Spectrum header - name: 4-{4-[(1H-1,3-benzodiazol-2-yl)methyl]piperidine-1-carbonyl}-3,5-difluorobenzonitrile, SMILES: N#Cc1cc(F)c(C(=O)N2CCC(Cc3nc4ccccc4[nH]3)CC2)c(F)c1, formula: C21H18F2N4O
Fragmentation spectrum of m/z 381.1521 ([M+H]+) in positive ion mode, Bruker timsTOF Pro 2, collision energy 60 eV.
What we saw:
131.061 (40, C8H7N2+), 132.069 (100, C8H8N2+), 138.015 (7, C7H2F2N+), 145.076 (12, C9H9N2+), 166.011 (85, C8H2F2NO+), 169.076 (8, C11H9N2+), 171.092 (11, C11H11N2+), 199.124 (6)
